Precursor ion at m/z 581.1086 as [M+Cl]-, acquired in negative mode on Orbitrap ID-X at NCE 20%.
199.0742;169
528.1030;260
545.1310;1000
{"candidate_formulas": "C25H22ClF3N6O3 (-0.4 ppm), C28H18N8O5 (-1.5 ppm), C30H27ClF4OS (-2.8 ppm), C27H29F2N2O2PS2 (+2.9 ppm), C22H21F6N6O2P (+4.4 ppm); 339 CHNOPSFCl formulas within 5 ppm", "formula": "C25H22ClF3N6O3", "precursor_ion": "C25H22Cl2F3N6O3-", "neutral_losses": "ClH (hydrogen chloride) to 545.1310", "class": "Organic acids and derivatives > Carboxylic acids and derivatives > Amino acids, peptides, and analogues", "smiles": "c1(-c2cc(OC(c3ccc(Cl)cc3-n3ccc(C)n3)C(F)(F)F)nc(N)n2)ccc(CC(N)C(=O)O)cc1", "name": "Telotristat"}
